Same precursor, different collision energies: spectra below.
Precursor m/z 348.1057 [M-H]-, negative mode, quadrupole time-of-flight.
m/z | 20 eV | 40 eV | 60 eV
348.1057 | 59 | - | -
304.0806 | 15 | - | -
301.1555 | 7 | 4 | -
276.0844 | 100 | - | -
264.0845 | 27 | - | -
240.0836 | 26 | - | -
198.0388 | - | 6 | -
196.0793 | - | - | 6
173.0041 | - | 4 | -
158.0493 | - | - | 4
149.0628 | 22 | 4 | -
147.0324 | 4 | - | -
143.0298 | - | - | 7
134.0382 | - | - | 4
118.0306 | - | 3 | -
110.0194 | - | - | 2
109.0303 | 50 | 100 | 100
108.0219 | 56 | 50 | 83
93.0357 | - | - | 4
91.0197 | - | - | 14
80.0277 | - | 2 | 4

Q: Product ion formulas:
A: 304.0806 C16H12F2NO3-; 276.0844 C15H12F2NO2-; 240.0836 C12H12F2NO2-; 108.0219 C6H4O2-
Q: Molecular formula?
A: C18H17F2NO4
Q: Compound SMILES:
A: CC1Oc2ccccc2OC1C(=O)NCc1ccc(OC(F)F)cc1
Q: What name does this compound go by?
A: N-{[4-(difluoromethoxy)phenyl]methyl}-3-methyl-2,3-dihydro-1,4-benzodioxine-2-carboxamide
